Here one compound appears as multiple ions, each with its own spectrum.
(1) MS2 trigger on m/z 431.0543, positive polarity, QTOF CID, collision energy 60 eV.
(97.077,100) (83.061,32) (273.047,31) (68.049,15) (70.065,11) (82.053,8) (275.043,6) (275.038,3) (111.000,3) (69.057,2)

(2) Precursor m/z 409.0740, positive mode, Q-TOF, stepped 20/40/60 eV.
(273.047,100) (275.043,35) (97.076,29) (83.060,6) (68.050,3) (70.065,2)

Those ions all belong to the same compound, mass 408.0651 from 431.0543 as [M+Na]+; 408.0667 from 409.0740 as [M+H]+.
Deduce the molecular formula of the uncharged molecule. C17H17ClN4O4S
Note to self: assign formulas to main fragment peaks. from the [M+H]+ precursor, 273.047 C11H14ClN2O2S+; 97.076 C5H9N2+; 83.060 C4H7N2+
Write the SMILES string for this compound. c1ccc(S(=O)(=O)N2CCN(Cc3nc(-c4ccco4)no3)CC2)c(Cl)c1
What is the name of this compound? 1-(2-chlorobenzenesulfonyl)-4-{[3-(furan-2-yl)-1,2,4-oxadiazol-5-yl]methyl}piperazine
